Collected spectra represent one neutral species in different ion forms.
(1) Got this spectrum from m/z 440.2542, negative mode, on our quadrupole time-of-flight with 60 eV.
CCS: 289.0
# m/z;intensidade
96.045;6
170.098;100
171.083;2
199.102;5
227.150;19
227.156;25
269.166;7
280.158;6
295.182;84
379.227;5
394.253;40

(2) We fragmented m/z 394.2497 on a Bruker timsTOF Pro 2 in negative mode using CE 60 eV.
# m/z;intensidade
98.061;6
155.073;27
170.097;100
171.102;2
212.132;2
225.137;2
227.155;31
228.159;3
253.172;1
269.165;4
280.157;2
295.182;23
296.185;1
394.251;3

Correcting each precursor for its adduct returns 395.2560 from 440.2542 as [M+HCOO]-, 395.2570 from 394.2497 as [M-H]-.
What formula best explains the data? C24H33N3O2. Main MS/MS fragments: from the [M+HCOO]- precursor, 394.253 C24H32N3O2-; 295.182 C19H23N2O-; 269.166 C17H21N2O-; 227.156 C15H19N2-; 170.098 C12H12N-. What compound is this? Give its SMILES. CCc1cccc2c(C3CCN(C(=O)CC(C)N4CCCCC4=O)CC3)c[nH]c12.
